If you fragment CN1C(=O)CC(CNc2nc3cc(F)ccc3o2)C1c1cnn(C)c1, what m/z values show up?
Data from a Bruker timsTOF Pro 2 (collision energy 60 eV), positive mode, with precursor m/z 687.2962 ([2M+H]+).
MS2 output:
{110.0605, 14.9},{121.0764, 17.2},{133.0762, 10.8},{135.0928, 15.2},{149.0722, 23.6},{161.0721, 30.7},{165.0463, 31.3},{180.1143, 91.0},{192.1141, 100.0}
